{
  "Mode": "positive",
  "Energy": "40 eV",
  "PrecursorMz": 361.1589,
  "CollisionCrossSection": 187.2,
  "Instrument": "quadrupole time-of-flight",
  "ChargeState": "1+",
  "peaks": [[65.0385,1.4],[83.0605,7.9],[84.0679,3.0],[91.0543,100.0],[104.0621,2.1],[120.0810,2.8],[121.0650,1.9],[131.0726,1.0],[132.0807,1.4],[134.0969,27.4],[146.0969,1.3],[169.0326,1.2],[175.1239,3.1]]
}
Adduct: [M+H]+
Neutral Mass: 360.1508
Formula: C19H24N2O3S
Rdbe: 9
Smiles: c1cccc(CN2CCN(S(=O)(=O)c3ccc(OC)c(C)c3)CC2)c1
